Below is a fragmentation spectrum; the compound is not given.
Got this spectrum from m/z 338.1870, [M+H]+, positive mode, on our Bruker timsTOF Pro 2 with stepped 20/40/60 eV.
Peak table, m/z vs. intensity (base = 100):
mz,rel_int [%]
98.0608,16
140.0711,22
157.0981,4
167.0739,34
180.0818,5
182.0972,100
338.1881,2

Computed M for [M+H]+: 338.1870 - 1.0073 = 337.1797
30 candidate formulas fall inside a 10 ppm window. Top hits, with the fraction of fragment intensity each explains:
C11H25FN7O2P +1.7 ppm, 100%
C20H23N3O2 +2.1 ppm, 100%
C13H20FN9O +6.6 ppm, 83%
Tie-break: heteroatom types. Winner C20H23N3O2 (+2.1 ppm, RDBE 11); runner-up C11H25FN7O2P needs more element kinds.
Fragment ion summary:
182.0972 C13H12N+, loss of C7H12N2O2
180.0818 C13H10N+, loss of C7H14N2O2
167.0739 C12H9N+, loss of C8H15N2O2
140.0711 C7H10NO2+, loss of C13H14N2
98.0608 C5H8NO+, loss of C15H16N2O
Substructures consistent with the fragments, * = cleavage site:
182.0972 *C(C)c1ccc(-c2cccnc2)cc1
180.0818 *C(C)c1ccc(-c2cccnc2)cc1
167.0739 *C(*)c1ccc(-c2cccnc2)cc1
140.0711 *C(=O)CCN1CCCC1=O
Note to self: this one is CC(NC(=O)CCN1CCCC1=O)c1ccc(-c2cccnc2)cc1, C20H23N3O2.
